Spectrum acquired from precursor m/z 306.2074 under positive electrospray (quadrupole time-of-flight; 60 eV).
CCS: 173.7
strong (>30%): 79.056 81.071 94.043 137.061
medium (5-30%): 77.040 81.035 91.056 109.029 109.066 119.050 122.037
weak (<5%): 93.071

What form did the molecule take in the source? [M+H]+. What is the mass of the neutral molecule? 305.1991. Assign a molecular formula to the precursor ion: C18H28NO3+. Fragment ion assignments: 137.061 C8H9O2+, 81.071 C6H9+, 79.056 C6H7+. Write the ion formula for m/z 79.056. C6H7+. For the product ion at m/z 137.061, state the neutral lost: C10H19NO. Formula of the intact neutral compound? C18H27NO3. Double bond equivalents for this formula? 6. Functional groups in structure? amide, alcohol, pyrrolidine, furan. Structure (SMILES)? C1CCN(C(=O)c2ccoc2C(C)C)C1C1CCCCC1O. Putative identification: 2-{1-[2-(propan-2-yl)furan-3-carbonyl]pyrrolidin-2-yl}cyclohexan-1-ol.
